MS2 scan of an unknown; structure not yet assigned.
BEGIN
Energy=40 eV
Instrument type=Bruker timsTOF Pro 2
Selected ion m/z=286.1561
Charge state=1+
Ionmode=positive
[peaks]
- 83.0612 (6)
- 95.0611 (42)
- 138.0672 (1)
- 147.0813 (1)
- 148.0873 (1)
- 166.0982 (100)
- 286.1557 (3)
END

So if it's [M+H]+, the molecule itself is 286.1561 - 1.0073 = 285.1488 Da.
Got 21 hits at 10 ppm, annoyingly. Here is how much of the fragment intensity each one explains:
C9H19N9S +1.4 ppm, 100%
C16H19N3O2 +3.8 ppm, 100%
C11H20ClN7 +6.8 ppm, 100%
Explained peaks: C16H19N3O2 ties C9H19N9S. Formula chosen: C16H19N3O2 (+3.8 ppm, RDBE 9).
So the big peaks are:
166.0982 C8H12N3O+, loss of C8H8O
95.0611 C5H7N2+, loss of C11H13NO2
83.0612 C4H7N2+, loss of C12H13NO2
Product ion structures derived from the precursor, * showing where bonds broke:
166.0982 *CC(*)C(=O)NCc1cncn1C
95.0611 *Cc1cncn1C
83.0612 *c1cncn1C
Pretty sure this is Cc1ccc2c(c1)CCC(C(=O)NCc1cncn1C)O2 - formula checks out as C16H19N3O2.
